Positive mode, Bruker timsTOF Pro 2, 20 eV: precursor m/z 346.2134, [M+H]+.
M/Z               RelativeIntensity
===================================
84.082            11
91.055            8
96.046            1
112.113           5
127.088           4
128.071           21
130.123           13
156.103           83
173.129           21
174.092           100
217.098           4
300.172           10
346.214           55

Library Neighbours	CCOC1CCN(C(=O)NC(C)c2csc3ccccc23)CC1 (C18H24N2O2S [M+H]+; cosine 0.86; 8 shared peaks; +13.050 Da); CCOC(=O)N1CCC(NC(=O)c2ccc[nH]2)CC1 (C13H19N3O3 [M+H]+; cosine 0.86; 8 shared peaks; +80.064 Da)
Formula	C19H27N3O3
Fragments	174.092 C11H12NO+, 173.129 C8H17N2O2+, 156.103 C8H14NO2+
Diagnostic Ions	91.055 = benzyl/tropylium, 84.082 = tetrahydropyridinium (piperidine type)
Smiles	CCOC1CCN(C(=O)NC2CC(=O)N(Cc3ccccc3)C2)CC1
